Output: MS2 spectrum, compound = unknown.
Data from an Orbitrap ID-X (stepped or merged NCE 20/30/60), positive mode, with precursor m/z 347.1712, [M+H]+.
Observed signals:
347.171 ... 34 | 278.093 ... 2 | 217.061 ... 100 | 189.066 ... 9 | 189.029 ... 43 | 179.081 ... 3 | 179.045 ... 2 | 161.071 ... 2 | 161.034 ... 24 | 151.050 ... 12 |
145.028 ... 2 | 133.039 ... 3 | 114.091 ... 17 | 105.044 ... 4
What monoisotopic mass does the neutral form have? 346.1641. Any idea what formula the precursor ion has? C17H23N4O4+. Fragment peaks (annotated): 217.061 C11H9N2O3+; 189.029 C9H5N2O3+; 161.034 C8H5N2O2+. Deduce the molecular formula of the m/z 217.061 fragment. C11H9N2O3+. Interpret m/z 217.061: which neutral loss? C6H14N2O. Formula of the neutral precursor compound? C17H22N4O4. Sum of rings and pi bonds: 9. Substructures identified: amide; tertiary amine; benzene ring; morpholine. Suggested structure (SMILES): CCn1c(=O)c(=O)[nH]c2cc(C(=O)NCC3CN(C)CCO3)ccc21.
